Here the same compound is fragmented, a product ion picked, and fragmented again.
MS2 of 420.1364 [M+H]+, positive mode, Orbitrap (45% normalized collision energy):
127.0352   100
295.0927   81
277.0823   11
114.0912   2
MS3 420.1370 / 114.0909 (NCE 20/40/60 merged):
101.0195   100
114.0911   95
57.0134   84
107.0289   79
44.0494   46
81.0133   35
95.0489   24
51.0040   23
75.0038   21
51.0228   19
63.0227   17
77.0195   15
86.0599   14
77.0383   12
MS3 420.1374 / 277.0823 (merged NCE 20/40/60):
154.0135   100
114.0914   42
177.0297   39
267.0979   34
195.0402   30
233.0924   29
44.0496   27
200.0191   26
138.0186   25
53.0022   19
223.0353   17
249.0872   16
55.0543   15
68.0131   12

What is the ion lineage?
C20H20F2N3O5+, minus C14H8F2N2O4 gives C6H12NO+
Which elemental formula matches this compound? C20H19F2N3O5. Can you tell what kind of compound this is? Pyridinecarboxylic acids and derivatives. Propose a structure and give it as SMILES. C1(C)CCOC2Cn3cc(C(=O)NCc4ccc(F)cc4F)c(=O)c(O)c3C(=O)N12. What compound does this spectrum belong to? Dolutegravir.
